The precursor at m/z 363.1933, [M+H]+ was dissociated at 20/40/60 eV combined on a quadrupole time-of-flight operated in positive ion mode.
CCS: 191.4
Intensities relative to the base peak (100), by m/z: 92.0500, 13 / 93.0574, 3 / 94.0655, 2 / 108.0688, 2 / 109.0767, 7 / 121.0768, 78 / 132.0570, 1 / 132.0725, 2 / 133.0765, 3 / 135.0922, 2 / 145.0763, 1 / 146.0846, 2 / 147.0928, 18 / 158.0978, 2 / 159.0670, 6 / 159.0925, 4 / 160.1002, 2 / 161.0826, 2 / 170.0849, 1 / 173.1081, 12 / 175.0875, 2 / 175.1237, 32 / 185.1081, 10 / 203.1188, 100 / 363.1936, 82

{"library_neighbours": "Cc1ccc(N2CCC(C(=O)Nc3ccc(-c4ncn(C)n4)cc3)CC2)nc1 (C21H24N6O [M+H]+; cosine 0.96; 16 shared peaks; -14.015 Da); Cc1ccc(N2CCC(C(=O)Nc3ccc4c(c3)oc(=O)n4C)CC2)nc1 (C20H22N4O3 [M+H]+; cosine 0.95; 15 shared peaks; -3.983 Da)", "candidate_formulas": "C17H31FN2OS2 (-0.4 ppm), C20H22N6O (+1.4 ppm), C11H28ClFN6O4 (+4.3 ppm), C15H22F4N6 (+5.0 ppm), C12H29ClF2N6S (+8.1 ppm); 58 CHNOPSFCl formulas within 10 ppm", "formula": "C20H22N6O", "fragments": "203.1188 C12H15N2O+; 185.1081 C12H13N2+; 175.1237 C11H15N2+; 173.1081 C11H13N2+; 147.0928 C9H11N2+; 121.0768 C7H9N2+; 109.0767 C6H9N2+; 92.0500 C6H6N+", "smiles": "c1(C)ccc(N2CCC(C(=O)Nc3ccc(-c4nnc[nH]4)cc3)CC2)nc1"}
